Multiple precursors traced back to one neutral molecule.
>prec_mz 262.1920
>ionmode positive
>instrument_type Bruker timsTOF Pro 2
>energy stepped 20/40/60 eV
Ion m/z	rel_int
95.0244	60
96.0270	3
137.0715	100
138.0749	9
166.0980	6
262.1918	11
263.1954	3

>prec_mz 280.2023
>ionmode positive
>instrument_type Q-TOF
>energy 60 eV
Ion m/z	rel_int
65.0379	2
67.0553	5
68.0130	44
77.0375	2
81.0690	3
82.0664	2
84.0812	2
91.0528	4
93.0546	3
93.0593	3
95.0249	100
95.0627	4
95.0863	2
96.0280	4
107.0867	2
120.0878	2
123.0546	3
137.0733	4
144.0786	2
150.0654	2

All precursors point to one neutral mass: 279.1953 from 262.1920 as [M+H-H2O]+, 279.1950 from 280.2023 as [M+H]+.
Elemental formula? C15H25N3O2
For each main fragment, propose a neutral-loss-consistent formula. from the [M+H-H2O]+ precursor, 166.0980 C8H12N3O+, 137.0715 C7H9N2O+, 95.0244 C4H3N2O+
What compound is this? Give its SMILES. CCCn1cc(C(=O)NCC2(O)CCCC2(C)C)cn1
